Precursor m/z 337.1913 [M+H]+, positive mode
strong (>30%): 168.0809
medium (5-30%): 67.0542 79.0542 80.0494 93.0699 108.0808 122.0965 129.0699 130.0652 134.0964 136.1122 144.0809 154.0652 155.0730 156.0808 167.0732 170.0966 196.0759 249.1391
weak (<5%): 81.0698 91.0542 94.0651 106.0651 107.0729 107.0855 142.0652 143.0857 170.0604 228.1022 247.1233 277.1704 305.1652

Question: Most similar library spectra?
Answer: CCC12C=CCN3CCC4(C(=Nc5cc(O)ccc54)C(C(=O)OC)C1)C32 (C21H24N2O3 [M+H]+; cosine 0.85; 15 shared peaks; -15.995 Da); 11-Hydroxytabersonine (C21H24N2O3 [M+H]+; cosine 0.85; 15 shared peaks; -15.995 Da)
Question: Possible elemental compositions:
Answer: C21H24N2O2 (+0.7 ppm), C15H30Cl2N4 (-2.2 ppm), C13H28N4O4S (+2.7 ppm), C16H25ClN6 (+3.3 ppm); 17 CHNOPSFCl formulas within 5 ppm
Question: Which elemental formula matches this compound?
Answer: C21H24N2O2
Question: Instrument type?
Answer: Orbitrap ID-X
Question: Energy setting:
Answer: 60% (normalized)
